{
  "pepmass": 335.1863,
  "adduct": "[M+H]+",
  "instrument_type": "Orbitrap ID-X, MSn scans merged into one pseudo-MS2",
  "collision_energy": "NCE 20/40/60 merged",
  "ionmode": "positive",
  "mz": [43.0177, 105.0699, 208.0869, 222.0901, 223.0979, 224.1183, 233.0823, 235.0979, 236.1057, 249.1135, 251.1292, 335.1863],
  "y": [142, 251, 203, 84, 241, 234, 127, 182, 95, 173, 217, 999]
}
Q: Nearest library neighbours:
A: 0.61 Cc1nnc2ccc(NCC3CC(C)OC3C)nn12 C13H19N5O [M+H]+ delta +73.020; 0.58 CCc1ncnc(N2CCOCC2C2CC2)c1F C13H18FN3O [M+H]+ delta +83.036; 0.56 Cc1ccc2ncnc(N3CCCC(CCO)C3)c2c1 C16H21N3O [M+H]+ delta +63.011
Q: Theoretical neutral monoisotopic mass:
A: 334.1794
Q: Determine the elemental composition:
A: C20H22N4O
Q: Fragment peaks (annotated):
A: 251.1292 C15H15N4+, 235.0979 C14H11N4+, 224.1183 C14H14N3+, 223.0979 C13H11N4+, 208.0869 C13H10N3+
Q: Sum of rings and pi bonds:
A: 12
Q: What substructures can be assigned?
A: nitrile, benzene ring, pyridine, imidazole
Q: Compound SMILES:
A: CCc1c(C)c(C#N)c2nc3ccccc3n2c1NCC1CCCO1
